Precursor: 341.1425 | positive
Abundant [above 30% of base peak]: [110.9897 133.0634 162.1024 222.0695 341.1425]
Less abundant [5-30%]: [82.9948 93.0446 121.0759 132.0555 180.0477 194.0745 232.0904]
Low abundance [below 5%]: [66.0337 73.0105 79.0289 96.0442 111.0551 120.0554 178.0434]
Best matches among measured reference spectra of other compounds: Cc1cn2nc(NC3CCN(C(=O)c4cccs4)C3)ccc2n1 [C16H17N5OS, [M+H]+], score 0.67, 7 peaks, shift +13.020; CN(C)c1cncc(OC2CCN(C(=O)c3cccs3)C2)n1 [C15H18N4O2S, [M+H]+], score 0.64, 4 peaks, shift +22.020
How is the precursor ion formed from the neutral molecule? [M+H]+
Neutral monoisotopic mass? 340.1358
Candidate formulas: C18H20N4OS (-1.6 ppm), C10H22ClFN8S (-2.5 ppm), C15H26F2O2S2 (+2.9 ppm), C19H21N2O2P (+3.4 ppm), C12H25ClN4O3S (+4.8 ppm); 28 CHNOPSFCl formulas within 5 ppm
Anyone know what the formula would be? C18H20N4OS
Annotate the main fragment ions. 180.0477 C9H10NOS+; 162.1024 C9H12N3+; 133.0634 C7H7N3+; 110.9897 C5H3OS+; 82.9948 C4H3S+
Loss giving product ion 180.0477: C9H11N3
What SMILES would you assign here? CCCc1nc2cccnc2n1C1CCN(C(=O)c2ccsc2)C1
Compound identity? 3-{2-PROPYL-3H-IMIDAZO[4,5-B]PYRIDIN-3-YL}-1-(THIOPHENE-3-CARBONYL)PYRROLIDINE
Instrument: Orbitrap ID-X, MSn scans merged into one pseudo-MS2
CE: stepped or merged NCE 20/30/40/60
